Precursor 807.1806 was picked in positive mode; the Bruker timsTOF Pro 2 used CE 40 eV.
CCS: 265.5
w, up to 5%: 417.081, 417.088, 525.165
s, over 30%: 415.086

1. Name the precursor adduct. [2M+Na]+
2. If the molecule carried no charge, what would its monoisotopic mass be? 392.0961
3. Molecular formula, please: C19H21ClN2O3S
4. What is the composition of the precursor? C38H42Cl2N4NaO6S2+
